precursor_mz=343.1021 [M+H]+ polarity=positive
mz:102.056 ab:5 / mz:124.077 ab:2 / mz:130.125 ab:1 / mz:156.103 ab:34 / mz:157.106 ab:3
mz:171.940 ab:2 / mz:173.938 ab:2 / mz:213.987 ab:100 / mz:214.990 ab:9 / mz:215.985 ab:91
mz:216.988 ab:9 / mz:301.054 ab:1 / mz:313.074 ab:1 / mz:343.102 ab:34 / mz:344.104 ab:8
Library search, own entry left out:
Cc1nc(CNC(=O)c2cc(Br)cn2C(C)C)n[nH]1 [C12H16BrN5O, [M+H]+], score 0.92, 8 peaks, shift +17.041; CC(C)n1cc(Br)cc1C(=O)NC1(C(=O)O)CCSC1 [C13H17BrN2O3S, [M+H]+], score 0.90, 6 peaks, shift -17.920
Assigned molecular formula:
C15H23BrN2O2
Hydrogen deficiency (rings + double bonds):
5
Substructures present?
amide, methoxy, piperidine, aryl bromide
Structure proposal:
COCC1CCCN(C(=O)c2cc(Br)cn2C(C)C)C1
MS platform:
Bruker timsTOF Pro 2
Energy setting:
20 eV
Collision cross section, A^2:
170.9
